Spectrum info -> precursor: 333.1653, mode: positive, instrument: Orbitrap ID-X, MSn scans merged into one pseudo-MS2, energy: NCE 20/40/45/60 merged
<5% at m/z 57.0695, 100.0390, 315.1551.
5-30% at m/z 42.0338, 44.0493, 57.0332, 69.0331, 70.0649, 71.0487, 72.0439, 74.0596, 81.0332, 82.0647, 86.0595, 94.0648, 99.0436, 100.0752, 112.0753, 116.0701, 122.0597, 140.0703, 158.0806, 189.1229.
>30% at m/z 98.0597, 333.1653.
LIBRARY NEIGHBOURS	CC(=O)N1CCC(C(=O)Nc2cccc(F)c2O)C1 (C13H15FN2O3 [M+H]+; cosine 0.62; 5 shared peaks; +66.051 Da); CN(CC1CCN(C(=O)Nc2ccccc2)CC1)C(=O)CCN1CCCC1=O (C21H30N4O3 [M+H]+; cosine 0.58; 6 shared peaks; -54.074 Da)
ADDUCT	[M+H]+
NEUTRAL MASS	332.1584
FORMULA	C14H24N2O7
FRAGMENTS	98.0597 C5H8NO+; 70.0649 C4H8N+; 44.0493 C2H6N+
SMILES	CNC1C(O)C(NC)C2OC3(O)C(=O)CC(C)OC3OC2C1O
NAME	Spectinomycin
MAIN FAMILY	Streptomycetaceae
